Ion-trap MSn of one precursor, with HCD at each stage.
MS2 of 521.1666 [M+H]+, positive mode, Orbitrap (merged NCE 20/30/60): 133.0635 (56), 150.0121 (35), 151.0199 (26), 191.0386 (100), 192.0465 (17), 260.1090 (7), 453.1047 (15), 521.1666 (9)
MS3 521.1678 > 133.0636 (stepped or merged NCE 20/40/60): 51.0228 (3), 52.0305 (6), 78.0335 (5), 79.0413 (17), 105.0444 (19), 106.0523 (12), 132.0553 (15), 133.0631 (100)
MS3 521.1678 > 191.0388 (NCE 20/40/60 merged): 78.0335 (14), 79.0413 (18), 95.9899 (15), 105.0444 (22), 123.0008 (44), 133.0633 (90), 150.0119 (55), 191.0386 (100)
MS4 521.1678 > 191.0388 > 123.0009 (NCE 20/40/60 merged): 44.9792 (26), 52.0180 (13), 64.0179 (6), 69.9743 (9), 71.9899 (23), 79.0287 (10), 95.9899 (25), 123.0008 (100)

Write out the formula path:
C27H29N4O3S2+ -(C19H22O3S)-> C8H7N4S+
formula	C27H28N4O3S2
smiles	Cc1cc(OCc2nnc(SC3CCCC3)n2-c2cccnc2)ccc1-c1ccc(S(C)(=O)=O)cc1
